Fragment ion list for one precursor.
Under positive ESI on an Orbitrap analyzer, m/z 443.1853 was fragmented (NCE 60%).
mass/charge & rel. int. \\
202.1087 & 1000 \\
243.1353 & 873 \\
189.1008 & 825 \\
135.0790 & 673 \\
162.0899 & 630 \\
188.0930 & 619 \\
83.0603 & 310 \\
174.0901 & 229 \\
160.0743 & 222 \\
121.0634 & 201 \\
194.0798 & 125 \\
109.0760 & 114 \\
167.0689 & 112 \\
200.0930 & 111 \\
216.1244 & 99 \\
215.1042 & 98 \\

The [M+H]+ assignment implies a neutral mass of 443.1853 - 1.0073 = 442.1780 Da.
99 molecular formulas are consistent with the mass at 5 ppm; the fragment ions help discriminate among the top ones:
C16H27ClN10OS +0.4 ppm, 100%
C15H27N10O2PS +0.8 ppm, 100%
C18H24F2N6O5 +0.9 ppm, 100%
C21H26N6O3S -1.6 ppm, 100%
C12H28FN10O3PS -1.8 ppm, 100%
Product-ion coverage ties C21H26N6O3S with C18H24F2N6O5; formula assigned as C21H26N6O3S (-1.6 ppm, RDBE 12).
Peak-by-peak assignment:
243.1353 C12H15N6+, loss of C9H12O3S
202.1087 C10H12N5+, loss of C11H15NO3S
189.1008 C9H11N5+, loss of C12H16NO3S
188.0930 C9H10N5+, loss of C12H17NO3S
162.0899 C8H10N4+, loss of C13H17N2O3S
160.0743 C8H8N4+, loss of C13H19N2O3S
135.0790 C7H9N3+, loss of C14H18N3O3S
121.0634 C6H7N3+, loss of C15H20N3O3S
83.0603 C4H7N2+, loss of C17H20N4O3S
Assigned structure COc1cc(S(=O)(=O)N2CCN(c3cc(-n4ccnc4C)ncn3)CC2)c(C)cc1C; molecular formula C21H26N6O3S.
